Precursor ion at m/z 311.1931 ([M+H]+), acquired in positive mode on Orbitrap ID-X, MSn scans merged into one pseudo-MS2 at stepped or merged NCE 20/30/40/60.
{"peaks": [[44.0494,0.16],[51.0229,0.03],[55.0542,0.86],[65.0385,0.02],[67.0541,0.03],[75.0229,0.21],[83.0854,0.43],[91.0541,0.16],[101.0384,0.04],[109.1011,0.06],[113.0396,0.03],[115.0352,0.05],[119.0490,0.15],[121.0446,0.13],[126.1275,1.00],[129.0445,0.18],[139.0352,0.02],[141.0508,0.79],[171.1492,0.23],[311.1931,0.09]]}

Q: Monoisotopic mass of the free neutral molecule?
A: 310.1857
Q: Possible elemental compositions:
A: C17H24F2N2O (+0.5 ppm), C12H30N4OS2 (-0.9 ppm), C14H31ClN2OS (+4.1 ppm), C20H23FN2 (+4.2 ppm), C15H29F2O2P (-4.8 ppm); 10 CHNOPSFCl formulas within 5 ppm
Q: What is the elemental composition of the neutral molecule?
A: C17H24F2N2O
Q: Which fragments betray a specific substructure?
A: 91.0541 = benzyl/tropylium
Q: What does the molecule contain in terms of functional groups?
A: amide, primary amine, benzene ring, aryl fluoride
Q: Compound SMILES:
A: CC(NC(=O)C(N)CC1CCCCC1)c1ccc(F)c(F)c1
Q: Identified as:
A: 2-amino-3-cyclohexyl-N-[1-(3,4-difluorophenyl)ethyl]propanamide
